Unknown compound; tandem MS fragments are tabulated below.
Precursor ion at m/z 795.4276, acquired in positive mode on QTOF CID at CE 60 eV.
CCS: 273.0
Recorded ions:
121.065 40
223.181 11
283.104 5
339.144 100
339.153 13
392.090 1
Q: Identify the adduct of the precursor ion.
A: [2M+H]+
Q: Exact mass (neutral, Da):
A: 397.2114
Q: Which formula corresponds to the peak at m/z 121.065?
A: C8H9O+
Q: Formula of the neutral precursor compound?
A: C21H27N5O3
Q: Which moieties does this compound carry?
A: amide, methoxy, tertiary amine, benzene ring, pyridine, pyrazole
Q: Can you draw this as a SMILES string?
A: COc1cccc(CN(CCN(C)C)C(=O)c2cnc3c(cnn3C)c2OC)c1
